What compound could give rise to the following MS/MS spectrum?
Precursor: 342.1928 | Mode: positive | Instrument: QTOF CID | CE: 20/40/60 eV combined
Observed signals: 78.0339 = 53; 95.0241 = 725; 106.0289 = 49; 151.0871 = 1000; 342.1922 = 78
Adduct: [M+H]+
Formula: C18H23N5O2
Groups: amide; pyridine; piperazine; pyrazole
Smiles: c1cncc(C(=O)N2CCN(C(=O)c3cnn(CC(C)C)c3)CC2)c1
